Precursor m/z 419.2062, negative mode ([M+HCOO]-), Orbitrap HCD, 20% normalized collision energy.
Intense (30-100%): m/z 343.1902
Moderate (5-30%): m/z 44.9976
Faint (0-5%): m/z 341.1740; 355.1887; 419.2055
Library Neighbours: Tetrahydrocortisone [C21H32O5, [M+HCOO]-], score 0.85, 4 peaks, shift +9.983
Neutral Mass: 374.2093
Candidate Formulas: C11H32ClN8O2P (+1.5 ppm), C22H30O5 (-3.5 ppm), C18H31F5S (+3.6 ppm), C18H26N6O3 (+3.6 ppm), C14H32ClFN4O4 (-4.3 ppm); 27 CHNOPSFCl formulas within 5 ppm
Formula: C22H30O5
Precursor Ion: C23H31O7-
Fragments: 343.1902 C21H27O4-
Rdbe: 8
Class: Hydroxysteroids
Smiles: C12=CC(=O)C=CC1(C)C1C(O)CC3(C)C(CCC3(O)C(=O)CO)C1CC2C
Name: methylprednisolone
